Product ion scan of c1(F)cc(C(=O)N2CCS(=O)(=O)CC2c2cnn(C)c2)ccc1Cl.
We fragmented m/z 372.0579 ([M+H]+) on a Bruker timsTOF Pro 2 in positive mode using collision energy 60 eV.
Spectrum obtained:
Major, above 30% of base peak: 128.991, 156.986. Moderate, 5-30%: 107.060, 108.068, 108.984, 109.075. Minor, below 5%: 74.014.
Ion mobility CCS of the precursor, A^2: 188.4
